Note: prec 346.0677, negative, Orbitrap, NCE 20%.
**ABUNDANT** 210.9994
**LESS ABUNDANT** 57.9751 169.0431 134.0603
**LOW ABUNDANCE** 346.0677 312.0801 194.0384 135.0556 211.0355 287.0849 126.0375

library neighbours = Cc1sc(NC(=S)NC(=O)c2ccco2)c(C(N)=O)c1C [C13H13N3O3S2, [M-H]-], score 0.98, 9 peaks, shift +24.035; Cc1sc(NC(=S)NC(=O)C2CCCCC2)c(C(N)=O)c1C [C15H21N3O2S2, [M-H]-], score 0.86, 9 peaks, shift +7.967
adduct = [M-H]-
neutral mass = 347.0762
candidate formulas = C10H20Cl2FN5OS (0.0 ppm), C12H17ClF3NO5 (+0.7 ppm), C11H9F4N7O2 (-1.2 ppm), C16H17N3O2S2 (-3.6 ppm), C11H21Cl2FN3O2P (+5.0 ppm); 47 CHNOPSFCl formulas within 5 ppm
formula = C16H17N3O2S2
fragments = 210.9994 C8H7N2OS2-, 169.0431 C7H9N2OS-, 134.0603 C8H8NO-, 57.9751 CNS-
smiles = Cc1ccccc1C(=O)NC(=S)Nc1sc(C)c(C)c1C(N)=O
